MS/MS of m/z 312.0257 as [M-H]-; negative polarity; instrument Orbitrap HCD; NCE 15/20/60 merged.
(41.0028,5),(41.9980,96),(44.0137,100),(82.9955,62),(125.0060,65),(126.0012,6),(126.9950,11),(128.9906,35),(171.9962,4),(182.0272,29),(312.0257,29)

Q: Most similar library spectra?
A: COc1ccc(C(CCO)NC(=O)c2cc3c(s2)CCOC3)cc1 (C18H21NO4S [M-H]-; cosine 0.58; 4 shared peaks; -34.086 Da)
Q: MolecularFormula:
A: C14H13ClFNO2S
Q: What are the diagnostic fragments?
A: 41.9980 = cyanate
Q: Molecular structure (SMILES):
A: O=C(NCCC(O)c1cccs1)c1c(F)cccc1Cl
